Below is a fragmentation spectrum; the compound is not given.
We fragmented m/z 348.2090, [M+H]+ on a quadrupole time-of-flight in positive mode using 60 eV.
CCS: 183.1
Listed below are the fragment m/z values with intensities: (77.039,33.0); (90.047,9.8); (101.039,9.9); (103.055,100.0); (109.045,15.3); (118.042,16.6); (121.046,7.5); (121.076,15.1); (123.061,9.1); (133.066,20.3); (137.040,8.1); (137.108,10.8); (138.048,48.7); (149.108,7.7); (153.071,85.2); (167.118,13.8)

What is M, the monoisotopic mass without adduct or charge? 347.2009. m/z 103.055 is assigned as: C8H7+. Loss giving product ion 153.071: C10H17N3O. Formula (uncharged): C19H26FN3O2. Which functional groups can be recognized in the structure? methoxy, secondary amine, benzene ring, imidazole, aryl fluoride. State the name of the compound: {[(2R,3S)-2-(1-ethyl-1H-imidazol-2-yl)oxolan-3-yl]methyl}[1-(2-fluoro-4-methoxyphenyl)ethyl]amine. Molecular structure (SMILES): CCn1ccnc1C1OCCC1CNC(C)c1ccc(OC)cc1F.
